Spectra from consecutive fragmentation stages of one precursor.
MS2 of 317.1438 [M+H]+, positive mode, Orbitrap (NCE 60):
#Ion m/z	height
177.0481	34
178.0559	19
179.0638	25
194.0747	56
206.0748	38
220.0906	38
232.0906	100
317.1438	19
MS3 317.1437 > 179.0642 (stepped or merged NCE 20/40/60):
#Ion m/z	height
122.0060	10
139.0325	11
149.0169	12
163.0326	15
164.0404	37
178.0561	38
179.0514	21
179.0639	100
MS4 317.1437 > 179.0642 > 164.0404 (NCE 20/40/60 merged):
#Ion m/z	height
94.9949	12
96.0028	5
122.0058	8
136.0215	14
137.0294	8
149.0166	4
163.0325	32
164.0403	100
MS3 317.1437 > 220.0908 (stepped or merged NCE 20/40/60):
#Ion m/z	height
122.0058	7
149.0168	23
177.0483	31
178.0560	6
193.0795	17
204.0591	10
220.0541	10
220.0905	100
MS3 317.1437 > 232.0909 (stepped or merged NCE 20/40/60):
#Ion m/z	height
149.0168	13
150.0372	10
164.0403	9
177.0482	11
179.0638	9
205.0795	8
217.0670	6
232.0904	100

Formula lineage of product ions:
C16H21N4OS+ -(C7H10N2O)-> C9H11N2S+ -(CH3)-> C8H8N2S+
C16H21N4OS+ -(C5H7NO)-> C11H14N3S+
C16H21N4OS+ -(C4H7NO)-> C12H14N3S+
Neutral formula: C16H20N4OS
SMILES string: CCc1nc(N2CCN3C(=O)CCC3C2)c2scc(C)c2n1
